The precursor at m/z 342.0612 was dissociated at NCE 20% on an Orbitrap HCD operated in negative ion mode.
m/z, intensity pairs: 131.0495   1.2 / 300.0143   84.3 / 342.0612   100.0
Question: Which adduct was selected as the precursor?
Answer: [M-H]-
Question: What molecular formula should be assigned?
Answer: C17H18BrN3
Question: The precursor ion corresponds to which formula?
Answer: C17H17BrN3-
Question: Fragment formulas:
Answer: 300.0143 C14H11BrN3-
Question: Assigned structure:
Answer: CC(C)n1c(NCc2ccc(Br)cc2)nc2ccccc21
Question: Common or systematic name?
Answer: N-[(4-BROMOPHENYL)METHYL]-1-(PROPAN-2-YL)-1H-1,3-BENZODIAZOL-2-AMINE
